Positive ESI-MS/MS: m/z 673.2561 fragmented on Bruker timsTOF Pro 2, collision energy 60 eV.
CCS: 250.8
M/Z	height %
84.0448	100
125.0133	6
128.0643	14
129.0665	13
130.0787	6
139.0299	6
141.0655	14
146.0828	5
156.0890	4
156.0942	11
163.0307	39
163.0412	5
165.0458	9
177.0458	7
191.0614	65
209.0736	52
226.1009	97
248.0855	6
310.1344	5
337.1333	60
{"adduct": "[2M+H]+", "neutral_mass": "336.1241", "formula": "C17H21ClN2O3", "fragments": "226.1009 C12H17ClNO+; 209.0736 C12H14ClO+; 84.0448 C4H6NO+", "groups": "amide; lactam; benzene ring; aryl chloride", "smiles": "O=C1CCC(C(=O)NCC2(c3cccc(Cl)c3)CCOCC2)N1", "name": "N-{[4-(3-chlorophenyl)oxan-4-yl]methyl}-5-oxopyrrolidine-2-carboxamide"}
